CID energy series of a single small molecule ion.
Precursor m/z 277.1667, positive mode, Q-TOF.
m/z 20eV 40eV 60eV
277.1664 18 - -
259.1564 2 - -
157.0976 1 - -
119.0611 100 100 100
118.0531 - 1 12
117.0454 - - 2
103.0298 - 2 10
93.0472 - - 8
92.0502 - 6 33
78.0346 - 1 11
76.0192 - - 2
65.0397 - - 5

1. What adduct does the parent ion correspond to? [M+H]+
2. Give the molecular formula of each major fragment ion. 119.0611 C7H7N2+; 118.0531 C7H6N2+; 103.0298 C6H3N2+; 92.0502 C6H6N+; 78.0346 C5H4N+
3. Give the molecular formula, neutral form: C14H20N4O2
4. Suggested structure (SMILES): Cn1cc(CN2CCCC(O)(CC(N)=O)C2)cc1C#N
5. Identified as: 2-{1-[(5-cyano-1-methyl-1H-pyrrol-3-yl)methyl]-3-hydroxypiperidin-3-yl}acetamide
